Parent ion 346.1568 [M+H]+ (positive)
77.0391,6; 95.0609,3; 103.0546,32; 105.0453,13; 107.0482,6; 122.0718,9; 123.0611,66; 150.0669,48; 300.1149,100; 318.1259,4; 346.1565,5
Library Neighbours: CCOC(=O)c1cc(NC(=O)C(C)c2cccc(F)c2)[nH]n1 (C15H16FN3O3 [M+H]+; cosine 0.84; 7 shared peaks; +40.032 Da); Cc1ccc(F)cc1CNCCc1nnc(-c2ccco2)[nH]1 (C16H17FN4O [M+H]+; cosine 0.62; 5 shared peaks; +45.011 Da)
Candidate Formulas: C15H21F2N3O4 (-1.4 ppm), C18H20FN3O3 (+1.9 ppm), C26H19N (-6.4 ppm), C13H29ClNO5P (+6.8 ppm); 59 CHNOPSFCl formulas within 10 ppm
Formula: C18H20FN3O3
Fragments: 318.1259 C16H17FN3O3+; 300.1149 C16H15FN3O2+; 123.0611 C8H8F+; 103.0546 C8H7+; 95.0609 C5H7N2+; 77.0391 C6H5+
Diagnostic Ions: 77.0391 = phenyl
Name: ethyl 4-cyclopropyl-3-[2-(3-fluorophenyl)propanamido]-1H-pyrazole-5-carboxylate
Smiles: CCOC(=O)c1[nH]nc(NC(=O)C(C)c2cccc(F)c2)c1C1CC1
Instrument: Bruker timsTOF Pro 2
Collision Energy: 20/40/60 eV combined
Ccs: 181.1
